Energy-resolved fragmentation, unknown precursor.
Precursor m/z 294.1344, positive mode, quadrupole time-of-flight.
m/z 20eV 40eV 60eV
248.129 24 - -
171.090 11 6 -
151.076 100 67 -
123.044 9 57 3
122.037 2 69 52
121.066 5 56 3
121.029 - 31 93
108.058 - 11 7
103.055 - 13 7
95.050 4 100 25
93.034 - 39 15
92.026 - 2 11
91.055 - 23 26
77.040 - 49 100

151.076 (C9H11O2+) dominates at low energy and 77.040 (C6H5+) at high energy.
Give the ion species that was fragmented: [M+H]+. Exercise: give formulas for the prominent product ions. 248.129 C14H18NO3+; 171.090 C8H13NO3+; 151.076 C9H11O2+; 123.044 C7H7O2+; 122.037 C7H6O2+; 121.066 C8H9O+; 121.029 C7H5O2+; 108.058 C7H8O+. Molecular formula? C15H19NO5. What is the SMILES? COc1ccccc1OC(C)C(=O)NC(C(=O)O)C1CC1. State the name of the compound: 2-cyclopropyl-2-[2-(2-methoxyphenoxy)propanamido]acetic acid.
